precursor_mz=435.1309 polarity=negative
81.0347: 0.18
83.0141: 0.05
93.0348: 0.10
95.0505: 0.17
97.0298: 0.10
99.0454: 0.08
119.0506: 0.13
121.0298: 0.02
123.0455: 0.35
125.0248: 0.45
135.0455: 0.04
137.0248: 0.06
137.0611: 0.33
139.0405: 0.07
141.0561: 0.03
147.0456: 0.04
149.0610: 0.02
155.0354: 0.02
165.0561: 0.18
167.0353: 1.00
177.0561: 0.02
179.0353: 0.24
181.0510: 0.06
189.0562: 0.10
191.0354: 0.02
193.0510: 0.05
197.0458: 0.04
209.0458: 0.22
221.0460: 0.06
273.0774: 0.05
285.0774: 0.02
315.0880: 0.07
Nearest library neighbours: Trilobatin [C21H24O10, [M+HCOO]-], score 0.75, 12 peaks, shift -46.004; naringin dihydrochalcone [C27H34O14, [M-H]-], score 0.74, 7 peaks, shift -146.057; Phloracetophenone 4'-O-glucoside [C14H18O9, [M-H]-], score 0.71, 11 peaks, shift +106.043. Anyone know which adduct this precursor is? [M-H]-. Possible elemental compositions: C20H28ClF2O4P (0.0 ppm), C19H30Cl2F4S (+0.1 ppm), C23H24N4OS2 (-2.2 ppm), C21H24O10 (+2.8 ppm); 118 CHNOPSFCl formulas within 5 ppm. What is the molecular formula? C21H24O10. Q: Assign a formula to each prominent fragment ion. 167.0353 C8H7O4-; 125.0248 C6H5O3-; 123.0455 C7H7O2-. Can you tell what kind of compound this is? Linear 1,3-diarylpropanoids. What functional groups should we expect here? ketone; phenol; alcohol; benzene ring. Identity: Nothofagin. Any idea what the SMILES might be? O=C(CCc1ccc(O)cc1)c1c(O)cc(O)c(C2OC(CO)C(O)C(O)C2O)c1O. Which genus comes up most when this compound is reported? Aspalathus. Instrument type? Orbitrap ID-X. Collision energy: NCE 60.
